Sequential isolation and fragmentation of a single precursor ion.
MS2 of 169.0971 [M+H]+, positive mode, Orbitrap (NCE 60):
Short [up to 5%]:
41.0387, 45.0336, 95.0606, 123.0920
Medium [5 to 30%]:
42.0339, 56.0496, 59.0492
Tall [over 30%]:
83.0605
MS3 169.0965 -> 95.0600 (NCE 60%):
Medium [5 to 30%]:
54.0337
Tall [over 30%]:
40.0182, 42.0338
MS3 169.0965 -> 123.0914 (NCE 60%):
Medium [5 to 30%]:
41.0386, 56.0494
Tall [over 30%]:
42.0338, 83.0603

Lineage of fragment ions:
C8H13N2O2+ -(C3H6O2)-> C5H7N2+
C8H13N2O2+ -(CH2O2)-> C7H11N2+
1. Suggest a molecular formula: C8H12N2O2
2. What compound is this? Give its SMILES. Cc1ccn(C(C)(C)C(=O)O)n1
